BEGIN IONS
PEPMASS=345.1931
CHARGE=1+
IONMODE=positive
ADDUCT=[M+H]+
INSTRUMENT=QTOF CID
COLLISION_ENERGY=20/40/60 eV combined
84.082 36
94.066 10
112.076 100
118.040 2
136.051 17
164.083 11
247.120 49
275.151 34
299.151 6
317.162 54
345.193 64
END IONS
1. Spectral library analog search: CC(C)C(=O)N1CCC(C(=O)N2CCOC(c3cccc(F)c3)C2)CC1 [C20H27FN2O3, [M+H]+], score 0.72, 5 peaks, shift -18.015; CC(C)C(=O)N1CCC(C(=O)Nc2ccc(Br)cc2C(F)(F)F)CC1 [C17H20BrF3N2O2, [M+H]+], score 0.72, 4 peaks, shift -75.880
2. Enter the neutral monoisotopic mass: 344.1848
3. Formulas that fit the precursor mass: C18H24N4O3 (+2.9 ppm), C18H32O2S2 (+4.2 ppm), C10H29ClN8OS (-4.5 ppm); 42 CHNOPSFCl formulas within 10 ppm
4. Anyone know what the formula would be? C18H24N4O3
5. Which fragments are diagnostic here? 84.082 = tetrahydropyridinium (piperidine type)
6. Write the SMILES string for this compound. C1CC(c2nc(-c3cccnc3OCC)no2)CCN1C(=O)C(C)C
